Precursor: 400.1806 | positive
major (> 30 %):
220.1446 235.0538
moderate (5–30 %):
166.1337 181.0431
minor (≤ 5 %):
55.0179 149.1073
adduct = [M+H]+
candidate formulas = C20H25N5O2S (+1.1 ppm), C14H31Cl2N7S (-1.4 ppm), C25H22FN3O (-3.4 ppm), C19H30ClN3O2S (-3.5 ppm); 43 CHNOPSFCl formulas within 5 ppm
formula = C20H25N5O2S
smiles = Cc1cc(C2CCCN(C(=O)CCn3cnc4sc(C)c(C)c4c3=O)C2)n[nH]1
name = 5,6-dimethyl-3-{3-[3-(3-methyl-1H-pyrazol-5-yl)piperidin-1-yl]-3-oxopropyl}-3H,4H-thieno[2,3-d]pyrimidin-4-one
instrument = Orbitrap ID-X
collision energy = NCE 30
